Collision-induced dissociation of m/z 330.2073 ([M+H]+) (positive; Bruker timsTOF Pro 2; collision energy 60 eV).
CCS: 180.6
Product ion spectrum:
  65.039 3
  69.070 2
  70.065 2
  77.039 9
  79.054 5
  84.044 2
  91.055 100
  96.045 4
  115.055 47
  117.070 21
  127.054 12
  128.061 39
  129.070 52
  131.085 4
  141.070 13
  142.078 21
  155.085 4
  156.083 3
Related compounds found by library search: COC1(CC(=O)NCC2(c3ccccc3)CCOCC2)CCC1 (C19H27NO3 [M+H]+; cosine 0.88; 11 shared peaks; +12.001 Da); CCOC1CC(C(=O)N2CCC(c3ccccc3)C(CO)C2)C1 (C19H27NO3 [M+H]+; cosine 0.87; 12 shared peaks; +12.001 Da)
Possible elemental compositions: C12H29ClFN5O2 (+2.0 ppm), C20H27NO3 (+2.8 ppm), C18H29F2NS (+3.5 ppm), C18H24FN5 (-4.7 ppm); 17 CHNOPSFCl formulas within 10 ppm
So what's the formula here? C20H27NO3
Record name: rac-5-methyl-3-[(1R,5S,6R)-6-phenyl-3-azabicyclo[3.2.0]heptane-3-carbonyl]hexanoic acid
Proposed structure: C1C2C(CC2c2ccccc2)CN1C(=O)C(CC(=O)O)CC(C)C
